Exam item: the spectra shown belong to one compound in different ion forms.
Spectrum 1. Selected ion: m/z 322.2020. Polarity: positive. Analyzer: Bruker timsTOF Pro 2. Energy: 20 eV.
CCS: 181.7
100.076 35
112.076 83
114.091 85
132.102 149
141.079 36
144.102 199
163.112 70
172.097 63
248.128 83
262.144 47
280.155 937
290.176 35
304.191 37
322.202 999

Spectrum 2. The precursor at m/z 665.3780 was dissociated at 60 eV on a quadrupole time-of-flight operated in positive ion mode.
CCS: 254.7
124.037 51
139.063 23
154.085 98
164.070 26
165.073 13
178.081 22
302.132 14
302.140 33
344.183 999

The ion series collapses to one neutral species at 321.1947 from 322.2020 as [M+H]+; 321.1944 from 665.3780 as [2M+Na]+.
{"formula": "C18H27NO4", "fragments": "from the [M+H]+ precursor, 280.155 C15H22NO4+, 248.128 C14H18NO3+, 144.102 C7H14NO2+, 132.102 C6H14NO2+, 114.091 C6H12NO+", "smiles": "COC1CC(CO)N(C(=O)COc2cc(C)ccc2C(C)C)C1"}
